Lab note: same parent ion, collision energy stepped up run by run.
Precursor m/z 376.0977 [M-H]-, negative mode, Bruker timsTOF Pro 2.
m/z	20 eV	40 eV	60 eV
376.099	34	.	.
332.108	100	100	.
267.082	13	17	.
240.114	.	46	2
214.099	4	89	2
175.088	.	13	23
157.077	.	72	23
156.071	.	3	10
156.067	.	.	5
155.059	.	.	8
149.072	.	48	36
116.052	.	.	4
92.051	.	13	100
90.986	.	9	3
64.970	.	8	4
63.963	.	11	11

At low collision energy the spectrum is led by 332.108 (C16H18N3O3S-); at high energy, 92.051 (C6H6N-) takes over.
1. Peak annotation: 332.108 C16H18N3O3S-, 240.114 C14H14N3O-, 214.099 C12H12N3O-, 175.088 C10H11N2O-, 157.077 C10H9N2-, 92.051 C6H6N-, 63.963 O2S-
2. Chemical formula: C17H19N3O5S
3. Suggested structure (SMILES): S1(=O)(=O)CCC(N(C)C(=O)c2ccc(-n3ncc(C(=O)O)c3C)cc2)C1
4. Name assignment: 1-{4-[(1,1-dioxo-1lambda6-thiolan-3-yl)(methyl)carbamoyl]phenyl}-5-methyl-1H-pyrazole-4-carboxylic acid
